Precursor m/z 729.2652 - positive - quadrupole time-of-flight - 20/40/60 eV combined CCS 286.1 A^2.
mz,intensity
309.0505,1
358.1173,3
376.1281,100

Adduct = [2M+Na]+
Formula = C19H19N3O4
